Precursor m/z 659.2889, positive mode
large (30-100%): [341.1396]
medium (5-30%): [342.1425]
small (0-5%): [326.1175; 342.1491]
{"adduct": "[2M+Na]+", "formula": "C16H19FN4O2", "instrument": "Bruker timsTOF Pro 2", "collision_energy": "60 eV", "ccs": "275.2"}
